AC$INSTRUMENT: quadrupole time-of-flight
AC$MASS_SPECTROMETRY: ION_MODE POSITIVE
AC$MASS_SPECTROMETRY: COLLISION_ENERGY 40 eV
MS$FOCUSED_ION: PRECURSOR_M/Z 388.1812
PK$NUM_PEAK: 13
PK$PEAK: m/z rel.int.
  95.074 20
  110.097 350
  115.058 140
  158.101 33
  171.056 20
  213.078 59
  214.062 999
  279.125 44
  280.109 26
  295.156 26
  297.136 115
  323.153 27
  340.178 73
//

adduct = [M+H]+
formula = C19H25N5O2S
smiles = CSC1(CNC(=O)c2cc(C(N)=O)n(-c3ccccc3)n2)CCN(C)CC1
